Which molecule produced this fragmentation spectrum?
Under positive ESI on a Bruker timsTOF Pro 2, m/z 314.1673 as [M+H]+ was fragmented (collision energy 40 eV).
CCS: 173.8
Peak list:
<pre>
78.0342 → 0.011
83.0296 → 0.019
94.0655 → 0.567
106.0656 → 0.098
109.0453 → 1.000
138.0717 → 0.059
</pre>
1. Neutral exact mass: 313.1590
2. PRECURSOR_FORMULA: C18H21FN3O+
3. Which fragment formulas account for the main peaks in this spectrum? 138.0717 C8H9FN+, 109.0453 C7H6F+, 106.0656 C7H8N+, 94.0655 C6H8N+
4. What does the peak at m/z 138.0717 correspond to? C8H9FN+
5. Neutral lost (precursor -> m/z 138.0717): C10H12N2O
6. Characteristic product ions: 109.0453 = fluorobenzyl
7. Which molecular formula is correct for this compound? C18H20FN3O
8. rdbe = 10
9. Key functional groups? urea; benzene ring; pyridine; aryl fluoride
10. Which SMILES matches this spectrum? O=C(NC1CC1)N(CCc1ccccn1)Cc1ccc(F)cc1
